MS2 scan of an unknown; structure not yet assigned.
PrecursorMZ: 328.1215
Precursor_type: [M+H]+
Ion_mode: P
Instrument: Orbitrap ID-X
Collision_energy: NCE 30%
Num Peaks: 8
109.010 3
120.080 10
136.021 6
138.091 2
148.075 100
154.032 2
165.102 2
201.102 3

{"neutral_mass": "327.1154", "precursor_ion": "C16H18N5OS+", "formula": "C16H17N5OS", "rdbe": "11", "groups": "amide; aniline nitrogen; benzene ring; thiophene", "smiles": "CN(C)c1cccc(C(=O)NCc2cn(-c3ccsc3)nn2)c1"}
